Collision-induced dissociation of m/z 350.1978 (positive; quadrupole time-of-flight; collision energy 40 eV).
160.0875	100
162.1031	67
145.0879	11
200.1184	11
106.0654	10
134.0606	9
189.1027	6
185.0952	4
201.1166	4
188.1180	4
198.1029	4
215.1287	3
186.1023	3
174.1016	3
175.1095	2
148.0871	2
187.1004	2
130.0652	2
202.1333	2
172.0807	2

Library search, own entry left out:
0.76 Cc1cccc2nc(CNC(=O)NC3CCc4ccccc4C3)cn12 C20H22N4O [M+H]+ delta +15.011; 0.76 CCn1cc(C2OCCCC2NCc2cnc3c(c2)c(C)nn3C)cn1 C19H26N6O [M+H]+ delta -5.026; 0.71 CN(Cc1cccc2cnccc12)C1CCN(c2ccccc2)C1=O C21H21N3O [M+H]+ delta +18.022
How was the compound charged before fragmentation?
[M+H]+
So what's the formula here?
C20H23N5O
Can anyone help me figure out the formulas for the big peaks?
200.1184 C12H14N3+, 198.1029 C12H12N3+, 189.1027 C11H13N2O+, 162.1031 C9H12N3+, 160.0875 C9H10N3+, 145.0879 C10H11N+, 134.0606 C8H8NO+, 106.0654 C7H8N+
Rings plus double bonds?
12
What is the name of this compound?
4-{[cyclopropyl({1,3-dimethyl-1H-pyrazolo[3,4-b]pyridin-5-yl}methyl)amino]methyl}benzamide
Inferred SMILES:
Cc1nn(C)c2ncc(CN(Cc3ccc(C(N)=O)cc3)C3CC3)cc12
